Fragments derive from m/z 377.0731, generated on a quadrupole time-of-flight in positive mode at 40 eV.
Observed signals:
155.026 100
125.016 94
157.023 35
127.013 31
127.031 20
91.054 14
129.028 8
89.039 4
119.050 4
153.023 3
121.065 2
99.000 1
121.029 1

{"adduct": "[M+H]+", "neutral_mass": "376.0648", "precursor_ion": "C18H18ClN2O3S+", "fragments": "155.026 C8H8ClO+, 127.031 C7H8Cl+, 125.016 C7H6Cl+, 91.054 C7H7+, 89.039 C7H5+", "diagnostic_ions": "125.016 = chlorobenzyl, 91.054 = benzyl/tropylium", "formula": "C18H17ClN2O3S", "rdbe": "11", "groups": "methoxy, thioether, benzene ring, aryl chloride", "smiles": "CCOc1ccccc1-c1nnc(SCc2c(Cl)cccc2OC)o1"}
